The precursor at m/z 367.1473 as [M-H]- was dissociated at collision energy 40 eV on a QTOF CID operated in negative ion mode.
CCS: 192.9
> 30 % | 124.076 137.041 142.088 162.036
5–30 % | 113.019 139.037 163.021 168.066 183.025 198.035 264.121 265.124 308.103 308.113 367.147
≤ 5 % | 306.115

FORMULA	C18H22F2N2O4
SMILES	CC(=O)NC(CC(=O)NC1CCC(C(=O)O)CC1)c1ccc(F)cc1F
